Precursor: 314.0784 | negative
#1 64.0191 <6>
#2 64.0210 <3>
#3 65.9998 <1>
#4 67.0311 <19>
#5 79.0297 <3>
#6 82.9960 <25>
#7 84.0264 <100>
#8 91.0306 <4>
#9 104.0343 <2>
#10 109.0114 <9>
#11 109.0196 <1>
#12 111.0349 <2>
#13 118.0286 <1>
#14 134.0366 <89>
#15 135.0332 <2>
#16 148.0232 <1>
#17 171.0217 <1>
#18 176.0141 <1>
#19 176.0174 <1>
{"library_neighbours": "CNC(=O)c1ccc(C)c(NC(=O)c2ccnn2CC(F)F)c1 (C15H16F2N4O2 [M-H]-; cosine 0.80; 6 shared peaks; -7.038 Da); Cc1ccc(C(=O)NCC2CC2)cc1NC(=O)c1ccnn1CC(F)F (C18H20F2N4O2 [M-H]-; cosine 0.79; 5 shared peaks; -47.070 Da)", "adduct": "[M-H]-", "neutral_mass": "315.0853", "candidate_formulas": "C7H14F5N3O5 (+1.0 ppm), C13H15F2N3O2S (+1.2 ppm), C15H16ClF2NO2 (+6.1 ppm); 52 CHNOPSFCl formulas within 10 ppm", "formula": "C13H15F2N3O2S", "smiles": "O=C(NC(CCO)c1cccs1)c1ccnn1CC(F)F", "instrument": "Bruker timsTOF Pro 2", "collision_energy": "60 eV", "ccs": "166.3"}
